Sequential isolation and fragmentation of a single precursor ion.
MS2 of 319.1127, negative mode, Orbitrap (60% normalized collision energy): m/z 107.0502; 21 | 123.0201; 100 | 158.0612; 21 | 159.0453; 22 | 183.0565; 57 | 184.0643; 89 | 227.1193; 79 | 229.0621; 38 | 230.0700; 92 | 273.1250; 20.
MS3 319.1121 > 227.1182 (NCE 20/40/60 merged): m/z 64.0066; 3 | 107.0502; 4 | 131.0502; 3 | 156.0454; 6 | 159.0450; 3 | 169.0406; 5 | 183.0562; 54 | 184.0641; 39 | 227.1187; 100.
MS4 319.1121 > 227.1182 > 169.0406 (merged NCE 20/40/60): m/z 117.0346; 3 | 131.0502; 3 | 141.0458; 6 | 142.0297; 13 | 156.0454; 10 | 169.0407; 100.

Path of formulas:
C16H19N2O3S- -(C2H4O2S)-> C14H15N2O- -(C4H10)-> C10H5N2O-
adduct: [M-H]-
formula: C16H20N2O3S
smiles: CCCOc1ccc(Cc2c(O)nc(SC)[nH]c2=O)cc1C
name: 5-(3-methyl-4-propoxybenzyl)-2-(methylsulfanyl)-4,6-pyrimidinediol
